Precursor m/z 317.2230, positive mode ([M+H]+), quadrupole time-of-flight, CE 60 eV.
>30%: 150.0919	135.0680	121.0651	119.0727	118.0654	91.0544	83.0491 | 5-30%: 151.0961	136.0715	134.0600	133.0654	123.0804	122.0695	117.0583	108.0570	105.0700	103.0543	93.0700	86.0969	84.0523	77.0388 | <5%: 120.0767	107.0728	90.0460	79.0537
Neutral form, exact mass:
316.2151
What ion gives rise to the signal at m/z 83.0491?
C5H7O+
Formula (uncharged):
C19H28N2O2
Notes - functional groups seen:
amide, methoxy, tertiary amine, benzene ring, piperidine
Putative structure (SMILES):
COc1ccc(C(CNC(=O)C2CC2C)N2CCCCC2)cc1
